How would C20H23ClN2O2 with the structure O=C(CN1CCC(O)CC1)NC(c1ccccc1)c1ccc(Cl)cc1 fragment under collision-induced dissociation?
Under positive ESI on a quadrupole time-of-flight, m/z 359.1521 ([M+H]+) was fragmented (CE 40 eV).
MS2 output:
201.047, 999; 166.078, 651; 165.071, 278; 114.092, 160
